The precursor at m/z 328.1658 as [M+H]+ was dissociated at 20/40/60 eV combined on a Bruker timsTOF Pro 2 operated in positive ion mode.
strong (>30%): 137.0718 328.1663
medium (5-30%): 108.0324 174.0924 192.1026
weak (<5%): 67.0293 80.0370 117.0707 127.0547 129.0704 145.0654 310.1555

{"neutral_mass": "327.1583", "precursor_ion": "C18H22N3O3+", "fragments": "310.1555 C18H20N3O2+; 192.1026 C11H14NO2+; 174.0924 C11H12NO+; 137.0718 C7H9N2O+; 108.0324 C5H4N2O+", "neutral_losses": "H2O (water) to 310.1555", "formula": "C18H21N3O3", "rdbe": "10", "groups": "carboxylic acid; amide; benzene ring; pyrrolidine; pyrazole", "smiles": "C1C(C(=O)O)C(c2ccccc2)CN1C(=O)c1cc(CCC)n[nH]1", "name": "rac-(3R,4R)-4-phenyl-1-(3-propyl-1H-pyrazole-5-carbonyl)pyrrolidine-3-carboxylic acid"}
